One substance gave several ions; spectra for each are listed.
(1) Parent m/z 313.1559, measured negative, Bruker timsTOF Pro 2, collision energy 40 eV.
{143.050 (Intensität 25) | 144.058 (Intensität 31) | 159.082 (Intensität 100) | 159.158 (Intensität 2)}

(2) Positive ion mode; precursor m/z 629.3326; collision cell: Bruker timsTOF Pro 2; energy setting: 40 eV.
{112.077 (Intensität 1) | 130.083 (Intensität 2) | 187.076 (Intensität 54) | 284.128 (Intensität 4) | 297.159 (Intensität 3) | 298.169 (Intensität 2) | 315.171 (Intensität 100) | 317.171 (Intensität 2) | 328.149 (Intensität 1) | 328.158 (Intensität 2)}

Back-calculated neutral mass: 314.1632 from 313.1559 as [M-H]-, 314.1627 from 629.3326 as [2M+H]+.
Give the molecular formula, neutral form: C18H22N2O3
Q: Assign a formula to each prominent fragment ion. from the [M-H]- precursor, 159.082 C11H11O-, 144.058 C10H8O-, 143.050 C10H7O-
Enter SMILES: CC(C)c1ccc2occ(C(=O)NC3CCC(=O)N(C)C3)c2c1
